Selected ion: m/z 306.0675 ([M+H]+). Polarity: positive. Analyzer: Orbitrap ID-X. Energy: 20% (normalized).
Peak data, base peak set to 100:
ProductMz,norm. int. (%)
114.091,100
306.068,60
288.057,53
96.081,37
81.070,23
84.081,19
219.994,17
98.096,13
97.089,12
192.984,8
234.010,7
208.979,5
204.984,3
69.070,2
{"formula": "C11H16ClN3O3S", "smiles": "Nc1ncc(Cl)cc1S(=O)(=O)N1CCCC(O)CC1"}
